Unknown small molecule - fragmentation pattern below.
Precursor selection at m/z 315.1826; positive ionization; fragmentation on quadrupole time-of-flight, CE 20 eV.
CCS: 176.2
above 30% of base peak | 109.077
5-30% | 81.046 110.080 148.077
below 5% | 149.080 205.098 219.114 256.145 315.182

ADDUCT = [M+H]+
FORMULA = C17H22N4O2
SMILES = CCn1cc(CN(C)C(=O)C2NCCOc3ccccc32)cn1
